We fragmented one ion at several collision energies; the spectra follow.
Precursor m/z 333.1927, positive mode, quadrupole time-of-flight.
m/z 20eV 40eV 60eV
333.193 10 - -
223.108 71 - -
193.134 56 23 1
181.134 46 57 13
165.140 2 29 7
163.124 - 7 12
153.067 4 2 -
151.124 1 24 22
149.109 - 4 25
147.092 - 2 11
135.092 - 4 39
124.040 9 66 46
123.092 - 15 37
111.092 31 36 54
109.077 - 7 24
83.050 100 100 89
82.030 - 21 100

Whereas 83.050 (C5H7O+) is the most intense fragment under gentle conditions, 82.030 (C4H4NO+) prevails under harsh ones.
The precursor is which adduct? [M+H]+
What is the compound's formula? C17H24N4O3
Deduced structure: Cc1noc(C)c1C(=O)NCC1CCOC1c1c(C)nn(C)c1C
